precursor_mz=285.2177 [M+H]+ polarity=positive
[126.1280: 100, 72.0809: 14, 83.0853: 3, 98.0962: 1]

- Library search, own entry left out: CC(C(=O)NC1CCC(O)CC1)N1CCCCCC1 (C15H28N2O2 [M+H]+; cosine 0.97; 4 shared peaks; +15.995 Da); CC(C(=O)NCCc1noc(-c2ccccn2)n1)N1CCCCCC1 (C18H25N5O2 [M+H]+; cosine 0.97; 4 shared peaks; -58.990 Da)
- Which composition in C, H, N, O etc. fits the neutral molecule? C15H28N2O3
- Formula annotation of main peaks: 126.1280 C8H16N+, 83.0853 C6H11+, 72.0809 C4H10N+
- Which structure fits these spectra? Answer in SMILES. CCC(C)C(NC(=O)C(C)N1CCCCCC1)C(=O)O
- Instrument: Bruker timsTOF Pro 2
- Collision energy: 60 eV
- Collision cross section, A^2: 170.8
